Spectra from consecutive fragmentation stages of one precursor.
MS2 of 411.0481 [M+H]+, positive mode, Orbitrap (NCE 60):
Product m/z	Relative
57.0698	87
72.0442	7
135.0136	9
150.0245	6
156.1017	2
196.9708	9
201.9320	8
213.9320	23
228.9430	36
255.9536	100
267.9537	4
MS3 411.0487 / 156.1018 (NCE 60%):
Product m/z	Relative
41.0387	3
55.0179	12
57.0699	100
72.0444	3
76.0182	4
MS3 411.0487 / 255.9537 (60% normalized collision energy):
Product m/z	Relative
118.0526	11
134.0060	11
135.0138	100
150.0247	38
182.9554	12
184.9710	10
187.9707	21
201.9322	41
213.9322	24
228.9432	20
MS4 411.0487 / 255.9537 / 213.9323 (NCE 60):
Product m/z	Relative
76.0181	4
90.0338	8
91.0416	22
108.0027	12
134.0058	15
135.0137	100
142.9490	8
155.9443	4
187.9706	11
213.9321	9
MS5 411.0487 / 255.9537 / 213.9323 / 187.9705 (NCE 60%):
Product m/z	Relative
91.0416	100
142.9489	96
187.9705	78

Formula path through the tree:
C16H20BrN4O2S+, minus C8H6BrN3S gives C8H14NO2+
C16H20BrN4O2S+, minus C8H13NO2 gives C8H7BrN3S+, minus CH2N2 gives C7H5BrNS+
FORMULA: C16H19BrN4O2S
SMILES: C(=O)(CCNC(=O)C(C)(C)C)Nc1nc(-c2ccc(Br)cn2)cs1
